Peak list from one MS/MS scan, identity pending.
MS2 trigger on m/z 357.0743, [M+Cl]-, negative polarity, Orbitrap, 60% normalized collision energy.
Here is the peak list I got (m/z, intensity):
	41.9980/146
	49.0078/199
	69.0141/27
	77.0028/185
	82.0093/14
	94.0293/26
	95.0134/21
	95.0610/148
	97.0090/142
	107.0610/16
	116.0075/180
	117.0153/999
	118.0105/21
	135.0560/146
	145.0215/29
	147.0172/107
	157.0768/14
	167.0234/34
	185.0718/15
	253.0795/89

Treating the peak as [M+Cl]- leaves a neutral of 357.0743 - 34.9694 = 322.1049 Da.
formula_candidates=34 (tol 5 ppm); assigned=C12H14F4N4O2; error=-1.2 ppm; rdbe=6
Can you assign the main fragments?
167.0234 C5H3F4N2-, loss of C7H11ClN2O2
147.0172 C5H2F3N2-, loss of C7H12ClFN2O2
135.0560 C7H7N2O-, loss of C5H7ClF4N2O
95.0610 C5H7N2-, loss of C7H7ClF4N2O2
41.9980 CNO-, loss of C11H14ClF4N3O; cyanate
We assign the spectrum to 3,5-bis(difluoromethyl)-1-[(3,5-dimethyl-1H-pyrazol-1-yl)acetyl]-4,5-dihydro-1H-pyrazol-5-ol, formula C12H14F4N4O2, SMILES N1(C(=O)Cn2nc(C)cc2C)N=C(C(F)F)CC1(O)C(F)F.
